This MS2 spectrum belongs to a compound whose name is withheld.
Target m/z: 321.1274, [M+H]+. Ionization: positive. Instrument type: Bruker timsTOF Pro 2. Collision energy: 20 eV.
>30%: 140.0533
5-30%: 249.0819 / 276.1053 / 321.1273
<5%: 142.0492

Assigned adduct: [M+H]+. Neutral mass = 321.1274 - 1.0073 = 320.1201 Da.
10 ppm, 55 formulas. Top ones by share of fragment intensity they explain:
C16H20N2O3S +2.1 ppm, 100%
C11H21ClN6OS +4.7 ppm, 100%
C10H21N6O2PS +5.3 ppm, 100%
Coverage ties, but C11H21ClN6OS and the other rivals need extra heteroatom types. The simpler C16H20N2O3S is right (+2.1 ppm; RDBE 8).
Assigned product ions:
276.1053 C15H18NO2S+, loss of formamide (or NH3 + CO) (CH3NO)
249.0819 C13H15NO2S+, loss of C3H6NO
140.0533 C7H10NS+, loss of C9H11NO3
Substructure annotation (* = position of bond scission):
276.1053 *C(C)Oc1ccc(OCc2csc(C(C)C)n2)cc1
249.0819 *Oc1ccc(OCc2csc(C(C)C)n2)cc1
140.0533 *Cc1csc(C(C)C)n1
Formula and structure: C16H20N2O3S; CC(Oc1ccc(OCc2csc(C(C)C)n2)cc1)C(N)=O
